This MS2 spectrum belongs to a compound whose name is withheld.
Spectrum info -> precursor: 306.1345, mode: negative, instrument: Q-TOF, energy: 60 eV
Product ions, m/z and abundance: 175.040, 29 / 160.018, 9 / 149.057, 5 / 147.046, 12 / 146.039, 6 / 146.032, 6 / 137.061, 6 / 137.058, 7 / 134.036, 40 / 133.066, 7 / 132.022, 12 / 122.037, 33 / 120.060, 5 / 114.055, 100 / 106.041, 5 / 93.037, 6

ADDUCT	[M-H]-
NEUTRAL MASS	307.1420
FRAGMENTS	175.040 C10H7O3-, 147.046 C9H7O2-, 137.061 C8H9O2-, 134.036 C8H6O2-, 133.066 C9H9O-, 122.037 C7H6O2-, 114.055 C5H8NO2-, 93.037 C6H5O-
FORMULA	C16H21NO5
RDBE	7
GROUPS	carboxylic acid, amide, methoxy, benzene ring, pyrrolidine
SMILES	C(=O)(O)C1CCN(C(=O)CCc2cc(OC)cc(OC)c2)C1
NAME	1-[3-(3,5-dimethoxyphenyl)propanoyl]pyrrolidine-3-carboxylic acid
